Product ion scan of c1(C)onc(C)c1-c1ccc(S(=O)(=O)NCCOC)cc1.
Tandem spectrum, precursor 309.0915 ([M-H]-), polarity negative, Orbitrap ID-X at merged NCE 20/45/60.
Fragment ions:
Product m/z:
63.9619, 64.9697, 130.0655, 157.0526, 171.0682, 172.0761, 173.0474, 174.0552, 195.0113, 249.0333, 268.0643, 309.0913
Height:
79, 155, 66, 57, 153, 92, 35, 49, 43, 62, 48, 999
